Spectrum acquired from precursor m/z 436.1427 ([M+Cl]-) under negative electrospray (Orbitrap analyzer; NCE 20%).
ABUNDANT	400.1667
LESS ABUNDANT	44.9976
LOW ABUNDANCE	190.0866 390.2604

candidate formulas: C16H27N5O5S (0.0 ppm), C14H29F2N5O2S2 (+0.6 ppm), C24H23N3O3 (-1.6 ppm); 53 CHNOPSFCl formulas within 5 ppm
formula: C24H23N3O3
fragments: 400.1667 C24H22N3O3-
smiles: O=C(Nc1ccc(CNC(=O)c2ccccc2OCC2CC2)cc1)c1ccncc1
